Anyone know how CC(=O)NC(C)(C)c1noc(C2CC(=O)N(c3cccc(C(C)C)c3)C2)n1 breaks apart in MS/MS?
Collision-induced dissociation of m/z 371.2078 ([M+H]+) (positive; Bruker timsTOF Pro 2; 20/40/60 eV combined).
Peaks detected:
m/z = 148.1126 | intensity = 52
m/z = 160.0762 | intensity = 34
m/z = 202.1231 | intensity = 33
m/z = 272.1395 | intensity = 13
m/z = 312.1713 | intensity = 38
m/z = 329.1983 | intensity = 100
m/z = 371.2086 | intensity = 21
